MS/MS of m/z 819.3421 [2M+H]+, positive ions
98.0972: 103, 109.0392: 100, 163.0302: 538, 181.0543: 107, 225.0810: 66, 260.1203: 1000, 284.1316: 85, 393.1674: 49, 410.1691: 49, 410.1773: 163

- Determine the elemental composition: C20H20FN7O2
- Tentative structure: Cn1cc(-c2nc(C3CCCCCN3C(=O)c3cc(F)cc4[nH]cnc34)no2)cn1
- Instrument: Bruker timsTOF Pro 2
- Energy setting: 60 eV
- Collision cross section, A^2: 278.5
